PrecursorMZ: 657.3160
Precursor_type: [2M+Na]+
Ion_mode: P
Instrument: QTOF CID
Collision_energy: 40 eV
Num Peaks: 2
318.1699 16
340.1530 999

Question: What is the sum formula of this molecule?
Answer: C18H23NO4
Question: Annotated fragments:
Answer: 340.1530 C18H23NNaO4+
Question: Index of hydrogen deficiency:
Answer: 8
